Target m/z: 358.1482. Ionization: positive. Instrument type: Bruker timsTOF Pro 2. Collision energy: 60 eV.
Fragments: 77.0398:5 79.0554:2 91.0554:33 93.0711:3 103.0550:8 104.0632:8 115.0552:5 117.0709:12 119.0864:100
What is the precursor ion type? [M+H]+. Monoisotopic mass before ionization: 357.1399. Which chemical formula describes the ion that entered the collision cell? C20H24NO3S+. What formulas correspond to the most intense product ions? 119.0864 C9H11+, 117.0709 C9H9+, 104.0632 C8H8+, 103.0550 C8H7+, 91.0554 C7H7+. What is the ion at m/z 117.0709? C9H9+. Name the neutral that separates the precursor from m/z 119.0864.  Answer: C11H13NO3S. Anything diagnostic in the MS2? 91.0554 = benzyl/tropylium, 77.0398 = phenyl. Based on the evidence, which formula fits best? C20H23NO3S. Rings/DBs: 10. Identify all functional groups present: amide; benzene ring. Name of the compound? 2-[(2,5-dimethylphenyl)methanesulfonyl]-1-(1,2,3,4-tetrahydroisoquinolin-2-yl)ethan-1-one. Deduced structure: Cc1ccc(C)c(CS(=O)(=O)CC(=O)N2CCc3ccccc3C2)c1.
